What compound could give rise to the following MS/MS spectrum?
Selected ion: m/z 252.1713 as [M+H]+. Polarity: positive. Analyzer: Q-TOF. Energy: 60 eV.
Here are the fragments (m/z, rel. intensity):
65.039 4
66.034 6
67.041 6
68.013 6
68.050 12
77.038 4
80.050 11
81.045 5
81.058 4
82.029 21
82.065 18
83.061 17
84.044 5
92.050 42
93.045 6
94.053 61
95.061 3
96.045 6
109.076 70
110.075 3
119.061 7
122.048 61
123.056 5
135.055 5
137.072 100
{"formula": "C13H21N3O2", "smiles": "CCc1nn(C)cc1C(=O)N1CCCCC1CO", "name": "[1-(3-ethyl-1-methyl-1H-pyrazole-4-carbonyl)piperidin-2-yl]methanol"}
